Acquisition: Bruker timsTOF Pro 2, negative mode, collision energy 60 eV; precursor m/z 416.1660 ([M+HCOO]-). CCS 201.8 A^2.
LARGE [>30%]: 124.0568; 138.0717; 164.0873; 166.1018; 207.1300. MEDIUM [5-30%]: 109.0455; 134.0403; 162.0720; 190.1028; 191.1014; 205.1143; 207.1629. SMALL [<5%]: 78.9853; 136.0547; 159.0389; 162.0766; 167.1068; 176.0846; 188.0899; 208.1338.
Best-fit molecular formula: C17H26FN3O3S. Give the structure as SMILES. Cc1cc(F)ccc1N1CCCC(NC(=O)N(C)CCS(C)(=O)=O)C1.
